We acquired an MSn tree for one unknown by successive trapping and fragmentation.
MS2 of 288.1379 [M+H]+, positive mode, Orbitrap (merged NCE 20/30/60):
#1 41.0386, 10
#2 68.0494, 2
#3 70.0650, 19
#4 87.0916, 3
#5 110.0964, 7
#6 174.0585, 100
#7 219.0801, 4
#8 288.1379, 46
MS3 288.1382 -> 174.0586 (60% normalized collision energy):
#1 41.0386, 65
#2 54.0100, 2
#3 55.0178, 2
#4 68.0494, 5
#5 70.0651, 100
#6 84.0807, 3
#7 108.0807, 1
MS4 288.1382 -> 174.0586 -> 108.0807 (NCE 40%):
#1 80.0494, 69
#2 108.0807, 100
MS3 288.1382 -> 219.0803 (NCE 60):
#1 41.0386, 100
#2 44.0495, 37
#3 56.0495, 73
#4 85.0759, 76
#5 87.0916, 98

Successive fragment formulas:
C12H22N3O3S+ -(C5H10N2O)-> C7H12NO2S+ -(H2O2S)-> C7H10N+
C12H22N3O3S+ -(C4H7N)-> C8H15N2O3S+
Which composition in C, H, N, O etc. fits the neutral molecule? C12H21N3O3S. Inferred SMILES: O=C(C1CCCN1S(=O)(=O)C1CC1)N1CCNCC1. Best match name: 1-[1-(cyclopropanesulfonyl)pyrrolidine-2-carbonyl]piperazine.
